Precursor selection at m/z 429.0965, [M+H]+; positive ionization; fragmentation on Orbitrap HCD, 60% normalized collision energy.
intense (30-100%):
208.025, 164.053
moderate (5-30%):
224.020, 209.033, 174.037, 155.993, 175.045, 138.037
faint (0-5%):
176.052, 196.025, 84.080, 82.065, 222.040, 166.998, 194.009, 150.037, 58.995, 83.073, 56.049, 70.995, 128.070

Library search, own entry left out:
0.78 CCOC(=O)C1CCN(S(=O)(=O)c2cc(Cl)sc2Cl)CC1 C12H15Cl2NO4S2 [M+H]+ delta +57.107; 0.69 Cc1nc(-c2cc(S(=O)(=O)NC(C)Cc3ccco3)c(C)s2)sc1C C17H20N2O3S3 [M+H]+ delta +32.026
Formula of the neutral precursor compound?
C18H24N2O4S3
What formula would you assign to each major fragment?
224.020 C10H10NOS2+, 209.033 C10H11NS2+, 208.025 C10H10NS2+, 196.025 C9H10NS2+, 194.009 C9H8NS2+, 155.993 C6H6NS2+, 84.080 C5H10N+, 82.065 C5H8N+
List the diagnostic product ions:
84.080 = tetrahydropyridinium (piperidine type)
SMILES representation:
CCOC(=O)C1CCCN(S(=O)(=O)c2cc(-c3nc(C)c(C)s3)sc2C)C1
Exam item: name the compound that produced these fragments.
ETHYL 1-{[5-(4,5-DIMETHYL-1,3-THIAZOL-2-YL)-2-METHYLTHIOPHEN-3-YL]SULFONYL}PIPERIDINE-3-CARBOXYLATE
